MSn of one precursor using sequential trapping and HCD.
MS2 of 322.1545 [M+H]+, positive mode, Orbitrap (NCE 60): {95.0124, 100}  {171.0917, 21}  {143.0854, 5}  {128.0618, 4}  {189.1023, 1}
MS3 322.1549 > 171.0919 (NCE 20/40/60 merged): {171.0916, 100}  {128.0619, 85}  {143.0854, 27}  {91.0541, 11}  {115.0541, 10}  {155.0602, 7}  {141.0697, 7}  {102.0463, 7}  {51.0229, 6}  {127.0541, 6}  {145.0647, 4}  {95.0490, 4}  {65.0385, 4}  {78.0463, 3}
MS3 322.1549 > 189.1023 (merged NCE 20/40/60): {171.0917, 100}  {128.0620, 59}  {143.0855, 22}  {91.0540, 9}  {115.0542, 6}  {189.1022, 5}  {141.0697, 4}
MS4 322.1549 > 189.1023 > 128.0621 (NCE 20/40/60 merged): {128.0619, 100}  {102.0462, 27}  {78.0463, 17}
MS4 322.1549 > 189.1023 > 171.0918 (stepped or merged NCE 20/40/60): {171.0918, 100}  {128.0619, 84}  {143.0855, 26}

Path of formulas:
C19H20N3O2+ -(C8H9NO2)-> C11H11N2+
Provide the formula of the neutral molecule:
C19H19N3O2
Structural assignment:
Cc1cccc(-c2cc3n(n2)CCCN(C(=O)c2ccoc2)C3)c1
